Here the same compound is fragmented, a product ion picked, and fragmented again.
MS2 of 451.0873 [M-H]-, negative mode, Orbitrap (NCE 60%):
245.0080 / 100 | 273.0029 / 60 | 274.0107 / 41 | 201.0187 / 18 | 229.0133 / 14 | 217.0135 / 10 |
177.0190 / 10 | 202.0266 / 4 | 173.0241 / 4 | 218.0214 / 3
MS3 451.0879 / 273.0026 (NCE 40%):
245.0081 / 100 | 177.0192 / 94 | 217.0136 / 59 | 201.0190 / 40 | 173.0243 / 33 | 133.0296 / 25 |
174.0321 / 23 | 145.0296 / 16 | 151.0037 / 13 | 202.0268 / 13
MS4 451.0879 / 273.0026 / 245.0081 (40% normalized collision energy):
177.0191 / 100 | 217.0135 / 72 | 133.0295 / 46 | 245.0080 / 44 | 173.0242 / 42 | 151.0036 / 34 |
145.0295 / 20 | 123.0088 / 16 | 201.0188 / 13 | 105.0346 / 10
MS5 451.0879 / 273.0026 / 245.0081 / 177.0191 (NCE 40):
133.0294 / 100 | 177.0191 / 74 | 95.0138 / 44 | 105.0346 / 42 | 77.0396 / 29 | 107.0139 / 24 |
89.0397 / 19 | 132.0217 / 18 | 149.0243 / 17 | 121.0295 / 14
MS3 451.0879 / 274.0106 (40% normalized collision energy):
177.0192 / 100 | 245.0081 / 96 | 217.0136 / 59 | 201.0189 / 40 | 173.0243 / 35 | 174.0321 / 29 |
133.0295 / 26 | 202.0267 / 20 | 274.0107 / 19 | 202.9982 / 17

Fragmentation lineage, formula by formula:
C20H19O12-, minus C7H14O5 gives C13H5O7-, minus CO gives C12H5O6-
C20H19O12-, minus C7H13O5 gives C13H6O7-
- Deduce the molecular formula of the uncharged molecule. C20H20O12
- Assign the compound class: Organoheterocyclic compounds > Benzopyrans > 1-benzopyrans
- Please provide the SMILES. Oc1cc(OC2OC(CO)C(O)C(O)C2O)c(OC)c2oc3c(O)ccc(O)c3c(=O)c12
- Proposed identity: 1,5,8-trihydroxy-4-methoxy-3-((2S,3R,4S,5S,6R)-3,4,5-trihydroxy-6-(hydroxymethyl)oxan-2-yl)oxyxanthen-9-one
